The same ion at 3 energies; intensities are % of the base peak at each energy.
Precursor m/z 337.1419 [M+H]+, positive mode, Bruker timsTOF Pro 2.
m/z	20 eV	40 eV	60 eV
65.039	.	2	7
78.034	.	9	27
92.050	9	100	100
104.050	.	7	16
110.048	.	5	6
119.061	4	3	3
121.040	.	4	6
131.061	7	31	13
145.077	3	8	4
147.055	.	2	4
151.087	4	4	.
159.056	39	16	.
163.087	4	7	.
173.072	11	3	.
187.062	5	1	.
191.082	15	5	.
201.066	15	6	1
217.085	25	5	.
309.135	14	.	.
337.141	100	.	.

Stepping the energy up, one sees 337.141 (C17H17N6O2+) lose its lead to 92.050 (C6H6N+).
- Write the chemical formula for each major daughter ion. 159.056 C9H7N2O+, 131.061 C8H7N2+, 104.050 C7H6N+, 92.050 C6H6N+, 78.034 C5H4N+
- So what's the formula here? C17H16N6O2
- Candidate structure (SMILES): CC1CN(C(=O)c2cn(Cc3ccccn3)nn2)c2cccnc2O1
